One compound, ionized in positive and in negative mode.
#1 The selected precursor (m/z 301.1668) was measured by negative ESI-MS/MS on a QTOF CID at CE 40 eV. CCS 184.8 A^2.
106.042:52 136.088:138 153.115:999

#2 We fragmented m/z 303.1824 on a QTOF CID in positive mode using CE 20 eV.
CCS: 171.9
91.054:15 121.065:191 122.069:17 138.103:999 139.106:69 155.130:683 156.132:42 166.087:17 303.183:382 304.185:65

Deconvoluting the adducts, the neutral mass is 302.1741 from 301.1668 as [M-H]-; 302.1751 from 303.1824 as [M+H]+.
Formula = C16H22N4O2
Fragments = from the [M-H]- precursor, 153.115 C7H13N4-, 136.088 C7H10N3-
Smiles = COc1ccccc1CC(=O)NC(c1nnc(C)[nH]1)C(C)C
